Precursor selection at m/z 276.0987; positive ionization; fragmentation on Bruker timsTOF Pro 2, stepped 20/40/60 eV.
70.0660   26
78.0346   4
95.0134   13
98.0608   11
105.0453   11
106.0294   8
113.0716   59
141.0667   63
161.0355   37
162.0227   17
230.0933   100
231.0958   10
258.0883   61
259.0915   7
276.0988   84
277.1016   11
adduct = [M+H]+
candidate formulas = C9H20F2NO2PS (-2.3 ppm), C13H13N3O4 (+3.0 ppm), C13H14ClN5 (-8.5 ppm); 28 CHNOPSFCl formulas within 10 ppm
formula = C13H13N3O4
precursor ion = C13H14N3O4+
fragments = 258.0883 C13H12N3O3+, 230.0933 C12H12N3O2+, 161.0355 C8H5N2O2+, 141.0667 C6H9N2O2+, 113.0716 C5H9N2O+, 105.0453 C6H5N2+, 95.0134 C5H3O2+, 70.0660 C4H8N+
rdbe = 9
smiles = O=C(NC1CCCNC1=O)c1cc(-c2ccco2)on1
